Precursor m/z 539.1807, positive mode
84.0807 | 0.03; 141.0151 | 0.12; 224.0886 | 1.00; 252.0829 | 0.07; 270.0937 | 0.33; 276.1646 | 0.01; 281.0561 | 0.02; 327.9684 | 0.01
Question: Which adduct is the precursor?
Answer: [2M+H]+
Question: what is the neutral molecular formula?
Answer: C13H13F2NO3
Question: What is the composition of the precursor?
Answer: C26H27F4N2O6+
Question: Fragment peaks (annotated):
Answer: 270.0937 C13H14F2NO3+, 252.0829 C13H12F2NO2+, 224.0886 C12H12F2NO+, 141.0151 C7H3F2O+, 84.0807 C5H10N+
Question: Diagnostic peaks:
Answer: 84.0807 = tetrahydropyridinium (piperidine type)
Question: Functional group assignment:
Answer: carboxylic acid, amide, benzene ring, piperidine, aryl fluoride
Question: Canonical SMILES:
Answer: O=C(O)C1CCCCN1C(=O)c1cc(F)ccc1F
Question: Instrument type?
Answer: Bruker timsTOF Pro 2
Question: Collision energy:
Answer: 40 eV
Question: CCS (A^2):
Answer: 214.9
